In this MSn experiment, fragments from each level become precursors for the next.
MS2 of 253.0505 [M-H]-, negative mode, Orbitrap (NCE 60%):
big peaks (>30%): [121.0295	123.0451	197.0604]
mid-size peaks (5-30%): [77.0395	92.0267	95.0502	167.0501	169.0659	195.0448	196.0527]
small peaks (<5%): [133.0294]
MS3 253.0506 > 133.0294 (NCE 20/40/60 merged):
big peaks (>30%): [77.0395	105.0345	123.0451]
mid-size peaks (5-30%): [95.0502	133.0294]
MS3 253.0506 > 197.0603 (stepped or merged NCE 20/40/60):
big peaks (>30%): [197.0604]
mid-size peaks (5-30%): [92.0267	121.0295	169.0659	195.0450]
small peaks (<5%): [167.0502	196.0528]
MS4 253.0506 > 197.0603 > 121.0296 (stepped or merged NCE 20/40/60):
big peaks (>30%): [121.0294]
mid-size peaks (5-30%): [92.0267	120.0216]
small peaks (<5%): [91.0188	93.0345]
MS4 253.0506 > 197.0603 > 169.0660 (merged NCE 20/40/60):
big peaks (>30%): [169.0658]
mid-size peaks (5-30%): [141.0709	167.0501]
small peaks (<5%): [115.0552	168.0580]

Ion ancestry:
C15H9O4- -(C7H4O2)-> C8H5O2-
C15H9O4- -(C2O2)-> C13H9O2- -(CO)-> C12H9O-
FORMULA: C15H10O4
SMILES: O=c1c(O)c(-c2ccc(O)cc2)oc2ccccc12
NAME: 3,4'-DIHYDROXYFLAVONE
